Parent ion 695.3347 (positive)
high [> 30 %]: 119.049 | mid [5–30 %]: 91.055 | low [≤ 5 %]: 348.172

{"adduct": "[2M+H]+", "formula": "C21H21N3O2", "fragments": "348.172 C21H22N3O2+; 119.049 C8H7O+; 91.055 C7H7+", "rdbe": "13", "groups": "amide, nitrile, benzene ring, piperidine", "smiles": "Cc1ccccc1C(=O)N1CCC(C(=O)Nc2cccc(C#N)c2)CC1", "instrument": "Bruker timsTOF Pro 2", "collision_energy": "60 eV", "ccs": "248.2"}
